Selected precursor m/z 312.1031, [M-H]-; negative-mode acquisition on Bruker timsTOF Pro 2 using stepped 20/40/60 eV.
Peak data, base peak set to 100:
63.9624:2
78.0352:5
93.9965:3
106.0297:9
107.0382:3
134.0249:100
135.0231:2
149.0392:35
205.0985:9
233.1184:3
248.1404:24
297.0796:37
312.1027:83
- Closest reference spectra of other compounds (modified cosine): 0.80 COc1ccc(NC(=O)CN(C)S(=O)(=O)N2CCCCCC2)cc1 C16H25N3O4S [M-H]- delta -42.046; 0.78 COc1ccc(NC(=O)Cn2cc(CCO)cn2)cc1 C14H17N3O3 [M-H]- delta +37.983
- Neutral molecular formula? C13H19N3O4S
- Main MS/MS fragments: 297.0796 C12H15N3O4S-, 248.1404 C13H18N3O2-, 205.0985 C11H13N2O2-, 149.0392 C4H9N2O2S-, 134.0249 C7H4NO2-
- Hydrogen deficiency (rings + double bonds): 6
- Anyone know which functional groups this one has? amide; methoxy; sulfonamide; benzene ring
- Candidate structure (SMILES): COc1ccc(NC(=O)CN2CCCN(C)S2(=O)=O)cc1
